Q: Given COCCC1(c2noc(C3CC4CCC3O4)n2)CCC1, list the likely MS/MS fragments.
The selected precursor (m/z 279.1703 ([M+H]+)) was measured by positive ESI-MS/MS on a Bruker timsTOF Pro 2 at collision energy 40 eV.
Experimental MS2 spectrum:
large (30-100%): 77.039 [C6H5+] / 79.055 [C6H7+] / 81.034 [C5H5O+] / 81.071 [C6H9+] / 95.061 [C5H7N2+] / 110.060 / 123.092 [C7H11N2+] / 219.114 [C12H15N2O2+]
medium (5-30%): 97.065 [C6H9O+] / 97.077 [C5H9N2+] / 175.087 [C10H11N2O+] / 247.144 [C14H19N2O2+]
CCS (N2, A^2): 161.1
